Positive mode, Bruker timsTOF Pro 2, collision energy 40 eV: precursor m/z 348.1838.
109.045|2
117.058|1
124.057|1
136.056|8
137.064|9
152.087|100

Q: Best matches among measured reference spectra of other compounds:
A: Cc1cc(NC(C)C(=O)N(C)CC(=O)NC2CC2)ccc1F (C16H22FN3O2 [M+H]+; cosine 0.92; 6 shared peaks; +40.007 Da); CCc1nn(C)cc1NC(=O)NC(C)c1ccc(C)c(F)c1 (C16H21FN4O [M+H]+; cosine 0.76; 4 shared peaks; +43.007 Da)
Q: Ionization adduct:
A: [M+H]+
Q: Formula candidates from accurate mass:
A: C17H22FN5O2 (+2.2 ppm), C15H27FN3O3P (-2.5 ppm), C12H22F5N5O (+6.0 ppm), C19H25NO5 (+9.4 ppm), C17H27F2NO2S (+10.0 ppm); 40 CHNOPSFCl formulas within 10 ppm
Q: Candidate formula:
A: C17H22FN5O2
Q: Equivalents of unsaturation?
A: 9
Q: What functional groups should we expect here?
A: carboxylic acid, tertiary amine, aniline nitrogen, benzene ring, piperidine, aryl fluoride
Q: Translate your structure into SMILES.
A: CN(C)c1ccc(F)cc1CN1CCCC(n2cc(C(=O)O)nn2)C1
